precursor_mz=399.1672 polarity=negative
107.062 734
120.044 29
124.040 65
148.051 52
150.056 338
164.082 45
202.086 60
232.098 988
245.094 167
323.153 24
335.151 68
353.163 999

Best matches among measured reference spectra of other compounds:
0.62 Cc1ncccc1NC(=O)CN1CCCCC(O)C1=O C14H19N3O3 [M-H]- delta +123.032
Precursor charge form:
[M+HCOO]-
What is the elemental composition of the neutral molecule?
C19H22N4O3
Peak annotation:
353.163 C19H21N4O3-, 245.094 C13H13N2O3-, 232.098 C13H14NO3-, 150.056 C8H8NO2-, 107.062 C6H7N2-
Which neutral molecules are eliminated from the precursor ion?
CH2O2 (formic acid from the adduct) to 353.163
In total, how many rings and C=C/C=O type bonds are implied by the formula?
11
2D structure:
Cc1nccc(CN2CCCC(NC(=O)c3cccc(CO)c3)C2=O)n1
Instrument:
Bruker timsTOF Pro 2
CE:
40 eV
Collision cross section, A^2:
197.0
